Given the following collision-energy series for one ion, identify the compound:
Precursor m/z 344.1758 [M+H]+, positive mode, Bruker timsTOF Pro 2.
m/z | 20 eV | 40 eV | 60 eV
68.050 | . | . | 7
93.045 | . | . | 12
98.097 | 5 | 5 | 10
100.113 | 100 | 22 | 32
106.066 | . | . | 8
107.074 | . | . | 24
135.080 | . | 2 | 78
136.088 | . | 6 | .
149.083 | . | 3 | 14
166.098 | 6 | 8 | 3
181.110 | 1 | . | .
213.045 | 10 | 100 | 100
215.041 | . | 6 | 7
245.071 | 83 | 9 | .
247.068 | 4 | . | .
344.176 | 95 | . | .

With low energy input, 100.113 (C6H14N+) is the prominent product ion; with high energy input, 213.045 (C7H9N4O2S+) is.
MS2 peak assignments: 245.071 C8H13N4O3S+, 213.045 C7H9N4O2S+, 149.083 C7H9N4+, 100.113 C6H14N+, 98.097 C6H12N+, 93.045 C5H5N2+. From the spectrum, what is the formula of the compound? C14H25N5O3S. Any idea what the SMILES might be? c1(COC)nc2n(n1)CCCC2NS(=O)(=O)N1CCCCCC1. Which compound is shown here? N-[2-(methoxymethyl)-5H,6H,7H,8H-[1,2,4]triazolo[1,5-a]pyridin-8-yl]azepane-1-sulfonamide.
